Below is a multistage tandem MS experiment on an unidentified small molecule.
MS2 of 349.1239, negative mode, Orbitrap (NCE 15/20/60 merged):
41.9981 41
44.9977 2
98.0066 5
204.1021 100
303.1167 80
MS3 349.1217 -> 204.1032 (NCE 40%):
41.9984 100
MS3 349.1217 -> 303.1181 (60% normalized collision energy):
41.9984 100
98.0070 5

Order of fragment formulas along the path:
C17H21N2O4S- -(C5H7NO2S)-> C12H14NO2-
C17H21N2O4S- -(CH2O2)-> C16H19N2O2S-
{"adduct": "[M+HCOO]-", "formula": "C16H20N2O2S", "smiles": "CC(O)(CCc1ccccc1)CNC(=O)Nc1cccs1"}
